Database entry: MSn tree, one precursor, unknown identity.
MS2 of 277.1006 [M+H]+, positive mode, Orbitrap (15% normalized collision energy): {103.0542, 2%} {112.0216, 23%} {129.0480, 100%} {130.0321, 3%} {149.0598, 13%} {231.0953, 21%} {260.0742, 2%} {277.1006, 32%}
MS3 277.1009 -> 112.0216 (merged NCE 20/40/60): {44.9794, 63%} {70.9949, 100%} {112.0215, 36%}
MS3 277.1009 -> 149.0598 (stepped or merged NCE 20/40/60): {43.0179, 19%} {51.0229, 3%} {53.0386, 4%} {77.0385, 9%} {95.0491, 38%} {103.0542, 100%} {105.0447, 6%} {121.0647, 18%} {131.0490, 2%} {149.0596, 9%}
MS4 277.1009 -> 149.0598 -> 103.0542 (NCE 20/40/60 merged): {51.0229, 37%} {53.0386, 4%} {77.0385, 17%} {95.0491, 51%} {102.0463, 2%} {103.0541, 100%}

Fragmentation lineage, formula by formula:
C14H17N2O2S+ -(C9H11NO2)-> C5H6NS+
C14H17N2O2S+ -(C5H8N2S)-> C9H9O2+ -(CH2O2)-> C8H7+
FORMULA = C14H16N2O2S
SMILES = c1(C(C)(NCc2csc(C)n2)C(=O)O)ccccc1
